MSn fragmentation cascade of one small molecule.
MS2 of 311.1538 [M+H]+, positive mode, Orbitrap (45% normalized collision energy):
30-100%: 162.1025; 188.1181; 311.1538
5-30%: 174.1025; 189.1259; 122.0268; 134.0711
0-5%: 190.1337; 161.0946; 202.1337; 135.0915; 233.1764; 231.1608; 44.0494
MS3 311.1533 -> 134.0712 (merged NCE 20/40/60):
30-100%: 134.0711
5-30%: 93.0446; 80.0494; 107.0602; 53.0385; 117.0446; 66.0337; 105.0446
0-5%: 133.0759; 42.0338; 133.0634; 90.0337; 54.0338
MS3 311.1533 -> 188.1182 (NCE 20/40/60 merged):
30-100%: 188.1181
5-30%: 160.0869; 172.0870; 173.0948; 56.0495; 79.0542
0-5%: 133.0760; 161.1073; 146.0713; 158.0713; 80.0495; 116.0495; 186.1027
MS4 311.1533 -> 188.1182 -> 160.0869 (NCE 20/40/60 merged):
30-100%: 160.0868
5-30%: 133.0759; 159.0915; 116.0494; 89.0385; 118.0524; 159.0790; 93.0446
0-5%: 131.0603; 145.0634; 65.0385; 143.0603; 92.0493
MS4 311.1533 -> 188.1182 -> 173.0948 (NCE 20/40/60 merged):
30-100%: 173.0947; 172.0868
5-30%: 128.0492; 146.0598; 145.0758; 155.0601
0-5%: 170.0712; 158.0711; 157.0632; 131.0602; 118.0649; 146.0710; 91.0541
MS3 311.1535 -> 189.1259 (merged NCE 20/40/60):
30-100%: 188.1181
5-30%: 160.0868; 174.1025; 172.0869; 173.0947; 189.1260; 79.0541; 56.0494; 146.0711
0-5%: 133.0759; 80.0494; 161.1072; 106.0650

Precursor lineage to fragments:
C14H23N4O2S+ -(C7H15NO2S)-> C7H8N3+
C14H23N4O2S+ -(C3H9NO2S)-> C11H14N3+ -(C2H4)-> C9H10N3+
C14H23N4O2S+ -(C3H9NO2S)-> C11H14N3+ -(CH3)-> C10H11N3+
C14H23N4O2S+ -(C3H8NO2S)-> C11H15N3+
Which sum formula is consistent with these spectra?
C14H22N4O2S
Propose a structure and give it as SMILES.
CN(CC1CN(c2ncnc3c2CCCC3)C1)S(C)(=O)=O
